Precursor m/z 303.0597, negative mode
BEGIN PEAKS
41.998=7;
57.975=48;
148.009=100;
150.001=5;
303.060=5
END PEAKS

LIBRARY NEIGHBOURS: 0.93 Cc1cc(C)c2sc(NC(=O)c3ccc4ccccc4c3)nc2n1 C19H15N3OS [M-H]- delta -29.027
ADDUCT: [M-H]-
CANDIDATE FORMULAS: C18H12N2OS (-0.2 ppm), C8H10F2N8OS (+1.1 ppm), C10H16N4O3S2 (+2.0 ppm), C8H18FN2O5PS (+3.8 ppm), C9H21ClN2O3S2 (-4.1 ppm); 33 CHNOPSFCl formulas within 5 ppm
FORMULA: C18H12N2OS
FRAGMENTS: 148.009 C7H4N2S-; 41.998 CNO-
SMILES: c1ccc2nc(NC(=O)c3ccc4ccccc4c3)sc2c1
INSTRUMENT: Orbitrap ID-X
COLLISION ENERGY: 60% (normalized)
